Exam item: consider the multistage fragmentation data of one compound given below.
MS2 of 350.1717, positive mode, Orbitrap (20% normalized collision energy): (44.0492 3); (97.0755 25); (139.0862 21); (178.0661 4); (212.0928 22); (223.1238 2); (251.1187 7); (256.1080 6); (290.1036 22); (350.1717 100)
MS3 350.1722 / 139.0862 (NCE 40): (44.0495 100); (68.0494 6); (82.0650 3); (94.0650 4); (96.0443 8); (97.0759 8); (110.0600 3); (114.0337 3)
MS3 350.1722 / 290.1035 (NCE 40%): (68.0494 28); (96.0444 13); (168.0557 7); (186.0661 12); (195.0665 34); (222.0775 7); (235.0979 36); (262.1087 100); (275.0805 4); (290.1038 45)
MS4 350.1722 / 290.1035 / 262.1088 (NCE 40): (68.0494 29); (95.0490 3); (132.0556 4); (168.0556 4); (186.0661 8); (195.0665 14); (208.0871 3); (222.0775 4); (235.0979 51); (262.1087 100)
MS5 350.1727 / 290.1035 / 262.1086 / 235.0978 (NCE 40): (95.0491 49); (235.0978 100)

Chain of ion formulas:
C18H20N7O+, minus C11H9N5 gives C7H11N2O+
C18H20N7O+, minus C2H8N2 gives C16H12N5O+, minus CO gives C15H12N5+, minus CHN gives C14H11N4+
Precursor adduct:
[M+H]+
Provide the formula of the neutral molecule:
C18H19N7O
Identify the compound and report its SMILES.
O=C1CC2(CN(c3ncnc4c3cnn4-c3ccccc3)C2)NCCN1
